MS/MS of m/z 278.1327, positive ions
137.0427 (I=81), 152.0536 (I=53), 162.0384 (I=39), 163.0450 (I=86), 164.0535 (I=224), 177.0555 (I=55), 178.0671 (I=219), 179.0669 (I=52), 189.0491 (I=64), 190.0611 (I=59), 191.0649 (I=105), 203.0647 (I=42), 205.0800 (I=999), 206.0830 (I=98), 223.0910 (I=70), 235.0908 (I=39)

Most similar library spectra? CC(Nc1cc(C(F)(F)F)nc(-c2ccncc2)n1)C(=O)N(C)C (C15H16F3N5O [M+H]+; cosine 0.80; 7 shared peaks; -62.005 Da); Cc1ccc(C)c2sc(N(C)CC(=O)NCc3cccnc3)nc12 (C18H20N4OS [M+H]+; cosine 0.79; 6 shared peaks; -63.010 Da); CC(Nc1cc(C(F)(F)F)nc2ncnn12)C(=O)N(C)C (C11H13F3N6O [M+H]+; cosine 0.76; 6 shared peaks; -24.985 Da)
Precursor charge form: [M+H]+
Candidate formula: C14H19N3OS
Fragment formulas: 235.0908 C12H15N2OS+; 223.0910 C11H15N2OS+; 205.0800 C11H13N2S+; 203.0647 C11H11N2S+; 191.0649 C10H11N2S+; 189.0491 C10H9N2S+; 164.0535 C9H10NS+; 163.0450 C9H9NS+
Number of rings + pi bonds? 7
Notes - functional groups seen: primary amine; benzene ring; morpholine; thiazole
SMILES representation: Cc1cc(C)c2nc(N3CCOC(CN)C3)sc2c1
Known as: 1-[4-(4,6-dimethyl-1,3-benzothiazol-2-yl)morpholin-2-yl]methanamine
Which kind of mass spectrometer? Bruker timsTOF Pro 2
Collision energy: 40 eV
Collision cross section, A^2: 160.7
